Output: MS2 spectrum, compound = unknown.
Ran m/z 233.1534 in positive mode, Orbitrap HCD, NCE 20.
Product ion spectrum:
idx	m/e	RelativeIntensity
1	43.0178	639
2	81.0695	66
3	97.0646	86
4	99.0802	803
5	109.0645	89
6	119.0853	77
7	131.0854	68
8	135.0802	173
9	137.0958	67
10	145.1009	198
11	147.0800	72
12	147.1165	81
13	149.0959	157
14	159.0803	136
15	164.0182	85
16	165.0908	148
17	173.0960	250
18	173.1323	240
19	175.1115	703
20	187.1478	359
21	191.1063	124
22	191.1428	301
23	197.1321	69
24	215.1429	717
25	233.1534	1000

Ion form [M+H-H2O]+; neutral M computed as 233.1534 + 17.0033 = 250.1567.
Tolerance 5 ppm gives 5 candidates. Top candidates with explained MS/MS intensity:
C15H22O3 -0.8 ppm, 97%
C10H23ClN4O +2.6 ppm, 28%
C9H23N4O2P +3.3 ppm, 69%
C15H22O3 explains m/z 187.1478 as C14H19+, a fragment for which C9H23N4O2P has no subformula.
The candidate C15H22O3 wins on explained fragment intensity; error -0.8 ppm, RDBE 5.
Given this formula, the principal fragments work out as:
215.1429 C15H19O+, loss of water (H2O)
187.1478 C14H19+, loss of CH2O2
175.1115 C12H15O+, loss of C3H6O
99.0802 C6H11O+, loss of C9H10O
43.0178 C2H3O+, loss of C13H18O
Substructure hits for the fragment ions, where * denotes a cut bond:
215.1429 *C1(C)CCC2C(C)=CC(=O)C(=C(C)C)CC21*
99.0802 *CC(C(*)=O)=C(C)C
Taken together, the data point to Procurcumadiol (C15H22O3; CC1=CC(=O)C(=C(C)C)CC2(O)C1CCC2(C)O).
Assigned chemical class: Prenol lipids
